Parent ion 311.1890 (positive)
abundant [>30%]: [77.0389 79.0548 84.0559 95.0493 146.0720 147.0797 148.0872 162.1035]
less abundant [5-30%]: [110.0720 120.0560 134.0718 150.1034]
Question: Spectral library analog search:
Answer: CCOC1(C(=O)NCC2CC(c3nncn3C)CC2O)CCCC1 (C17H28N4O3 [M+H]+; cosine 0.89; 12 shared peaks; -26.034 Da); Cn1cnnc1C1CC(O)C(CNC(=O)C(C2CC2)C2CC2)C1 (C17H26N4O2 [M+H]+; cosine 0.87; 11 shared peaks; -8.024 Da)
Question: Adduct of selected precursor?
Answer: [M+H]+
Question: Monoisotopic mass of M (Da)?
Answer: 310.1805
Question: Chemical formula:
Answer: C15H23FN4O2
Question: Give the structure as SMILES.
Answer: Cn1cnnc1C1CC(O)C(CNC(=O)C2(F)CCCC2)C1
Question: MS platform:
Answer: Bruker timsTOF Pro 2
Question: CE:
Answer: 60 eV
Question: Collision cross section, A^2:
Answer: 172.9
